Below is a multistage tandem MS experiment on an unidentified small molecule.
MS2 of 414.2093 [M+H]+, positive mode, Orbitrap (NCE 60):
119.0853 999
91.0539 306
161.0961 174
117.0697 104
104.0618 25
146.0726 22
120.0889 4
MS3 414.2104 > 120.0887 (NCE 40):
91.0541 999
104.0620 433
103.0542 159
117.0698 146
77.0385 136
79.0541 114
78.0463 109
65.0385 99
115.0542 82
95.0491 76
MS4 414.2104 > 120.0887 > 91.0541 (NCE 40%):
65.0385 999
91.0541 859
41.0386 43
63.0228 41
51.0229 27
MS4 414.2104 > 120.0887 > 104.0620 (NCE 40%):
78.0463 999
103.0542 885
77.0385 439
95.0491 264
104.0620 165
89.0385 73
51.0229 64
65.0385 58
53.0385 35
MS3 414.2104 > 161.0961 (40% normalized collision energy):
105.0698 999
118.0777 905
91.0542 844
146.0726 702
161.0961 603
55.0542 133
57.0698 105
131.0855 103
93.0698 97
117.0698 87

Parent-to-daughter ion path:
C24H32NO3S+ -(C13H19NO2S)-> C11H13O+
- Which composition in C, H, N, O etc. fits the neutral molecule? C24H31NO3S
- Report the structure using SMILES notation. CCc1ccc(CN(C(=O)c2ccc(C(C)(C)C)cc2)C2CCS(=O)(=O)C2)cc1
